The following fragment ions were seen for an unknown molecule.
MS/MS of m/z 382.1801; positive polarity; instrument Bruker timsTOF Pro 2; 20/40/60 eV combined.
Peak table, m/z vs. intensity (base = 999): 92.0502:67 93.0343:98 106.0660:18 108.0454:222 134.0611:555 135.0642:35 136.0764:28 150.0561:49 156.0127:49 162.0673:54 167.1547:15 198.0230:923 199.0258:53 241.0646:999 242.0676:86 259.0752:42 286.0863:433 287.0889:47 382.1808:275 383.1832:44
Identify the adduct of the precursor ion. [M+H]+. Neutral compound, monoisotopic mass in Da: 381.1722. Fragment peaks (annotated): 286.0863 C11H16N3O4S+; 198.0230 C8H8NO3S+; 156.0127 C6H6NO2S+; 134.0611 C8H8NO+; 108.0454 C6H6NO+; 93.0343 C6H5O+; 92.0502 C6H6N+. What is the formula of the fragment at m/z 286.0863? C11H16N3O4S+. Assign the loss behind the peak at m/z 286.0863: C7H12. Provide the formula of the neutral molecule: C18H27N3O4S. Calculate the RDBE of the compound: 7. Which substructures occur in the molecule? amide, sulfonamide, benzene ring. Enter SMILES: N(C(C)=O)c1ccc(S(=O)(=O)N(C)CC(=O)NC2CCCCCC2)cc1.
